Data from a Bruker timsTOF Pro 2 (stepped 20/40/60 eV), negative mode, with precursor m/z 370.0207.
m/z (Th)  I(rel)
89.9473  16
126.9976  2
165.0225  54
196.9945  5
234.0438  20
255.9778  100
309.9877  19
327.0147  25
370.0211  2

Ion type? [M-H]-
Formulas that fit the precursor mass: C13H14ClN5O2S2 (+0.6 ppm), C14H6F5N5S (+4.2 ppm), C19H9N5S2 (-5.3 ppm), C10H14NO12P (+7.0 ppm); 157 CHNOPSFCl formulas within 10 ppm
Predicted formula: C13H14ClN5O2S2
Which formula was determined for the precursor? C13H13ClN5O2S2-
Formula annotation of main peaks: 327.0147 C12H12ClN4OS2-; 309.9877 C12H9ClN3OS2-; 255.9778 C9H7ClN3S2-
What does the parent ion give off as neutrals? CHNO (isocyanic acid) to 327.0147
Proposed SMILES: Cc1ccc(Nc2nnc(SCCC(=O)NC(N)=O)s2)cc1Cl
